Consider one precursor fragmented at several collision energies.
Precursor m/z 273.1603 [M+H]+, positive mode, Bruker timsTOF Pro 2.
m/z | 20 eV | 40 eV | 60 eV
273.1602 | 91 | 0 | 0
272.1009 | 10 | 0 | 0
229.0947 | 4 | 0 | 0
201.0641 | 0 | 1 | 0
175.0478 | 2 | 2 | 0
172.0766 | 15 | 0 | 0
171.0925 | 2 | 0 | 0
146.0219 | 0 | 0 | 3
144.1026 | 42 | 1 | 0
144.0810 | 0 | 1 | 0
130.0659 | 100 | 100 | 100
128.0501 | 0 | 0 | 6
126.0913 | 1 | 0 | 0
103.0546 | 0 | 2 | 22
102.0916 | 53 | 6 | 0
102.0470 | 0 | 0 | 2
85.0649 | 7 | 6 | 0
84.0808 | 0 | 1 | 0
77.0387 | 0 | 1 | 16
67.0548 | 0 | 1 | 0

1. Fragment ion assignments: 172.0766 C11H10NO+, 144.1026 C7H14NO2+, 130.0659 C9H8N+, 102.0916 C5H12NO+, 77.0387 C6H5+
2. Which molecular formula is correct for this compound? C16H20N2O2
3. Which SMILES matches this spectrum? O=C(CCc1c[nH]c2ccccc12)NC1CCCOC1
